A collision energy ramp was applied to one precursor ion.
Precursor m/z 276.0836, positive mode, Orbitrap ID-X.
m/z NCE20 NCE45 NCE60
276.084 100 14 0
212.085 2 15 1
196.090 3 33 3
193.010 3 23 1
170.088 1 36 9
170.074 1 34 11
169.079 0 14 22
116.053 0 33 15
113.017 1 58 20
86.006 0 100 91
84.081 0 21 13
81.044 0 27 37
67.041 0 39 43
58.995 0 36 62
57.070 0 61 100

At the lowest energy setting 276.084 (C10H18N3O2S2+) is the base peak; at the highest, 57.070 (C4H9+) is.
ADDUCT: [M+H]+
FRAGMENTS: 196.090 C9H14N3S+, 170.074 C7H12N3S+, 169.079 C8H13N2S+, 86.006 C3H4NS+, 58.995 C2H3S+, 57.070 C4H9+
FORMULA: C10H17N3O2S2
SMILES: CC(C)(C)c1nsc(N2CC(S(C)(=O)=O)C2)n1
NAME: 3-tert-butyl-5-(3-methanesulfonylazetidin-1-yl)-1,2,4-thiadiazole
